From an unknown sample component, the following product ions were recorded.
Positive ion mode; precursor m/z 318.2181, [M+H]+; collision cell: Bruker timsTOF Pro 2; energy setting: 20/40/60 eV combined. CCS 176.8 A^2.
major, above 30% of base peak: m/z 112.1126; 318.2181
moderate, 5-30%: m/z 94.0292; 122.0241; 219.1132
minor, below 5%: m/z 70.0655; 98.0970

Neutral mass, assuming [M+H]+: 318.2181 - 1.0073 = 317.2108 Da.
Elemental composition C18H27N3O2 (+1.6 ppm, RDBE 7), picked from 12 formulas within 10 ppm.
The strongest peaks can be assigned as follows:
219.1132 C12H15N2O2+, loss of C6H13N
122.0241 C6H4NO2+, loss of C12H24N2
112.1126 C7H14N+, loss of C11H14N2O2
94.0292 C5H4NO+, loss of C13H24N2O
Structural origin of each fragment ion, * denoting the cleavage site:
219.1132 *CC1CCCN(C(=O)c2cc(O)ccn2)C1
122.0241 *C(=O)c1cc(O)ccn1
112.1126 *CN1CCC(C)CC1
94.0292 *c1cc(O)ccn1
These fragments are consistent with 2-{3-[(4-methylpiperidin-1-yl)methyl]piperidine-1-carbonyl}pyridin-4-ol, C18H27N3O2 (CC1CCN(CC2CCCN(C(=O)c3cc(O)ccn3)C2)CC1).
